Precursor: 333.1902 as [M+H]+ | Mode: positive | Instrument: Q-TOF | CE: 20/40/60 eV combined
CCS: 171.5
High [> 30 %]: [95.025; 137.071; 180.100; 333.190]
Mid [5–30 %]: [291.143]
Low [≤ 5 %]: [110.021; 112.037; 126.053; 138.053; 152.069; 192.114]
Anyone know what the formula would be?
C15H23F3N4O
Deduced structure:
CC(C)n1nccc1C(=O)NCC1CCN(CC(F)(F)F)CC1
What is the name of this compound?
1-(propan-2-yl)-N-{[1-(2,2,2-trifluoroethyl)piperidin-4-yl]methyl}-1H-pyrazole-5-carboxamide
